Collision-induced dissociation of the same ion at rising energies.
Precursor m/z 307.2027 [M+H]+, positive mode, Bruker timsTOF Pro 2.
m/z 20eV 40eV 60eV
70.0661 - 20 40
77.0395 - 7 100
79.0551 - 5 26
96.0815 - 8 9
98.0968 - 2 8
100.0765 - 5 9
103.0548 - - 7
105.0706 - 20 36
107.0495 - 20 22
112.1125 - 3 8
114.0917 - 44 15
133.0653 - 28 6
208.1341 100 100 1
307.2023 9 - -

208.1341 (C12H18NO2+) is most intense at low collision energy but is overtaken by 77.0395 (C6H5+) at high collision energy.
What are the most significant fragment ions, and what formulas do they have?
208.1341 C12H18NO2+; 133.0653 C9H9O+; 114.0917 C6H12NO+; 107.0495 C7H7O+; 105.0706 C8H9+; 79.0551 C6H7+; 77.0395 C6H5+; 70.0661 C4H8N+
Write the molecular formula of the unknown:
C17H26N2O3
Give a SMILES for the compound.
CC(C)(NCC(O)COc1ccccc1)C(=O)N1CCCC1
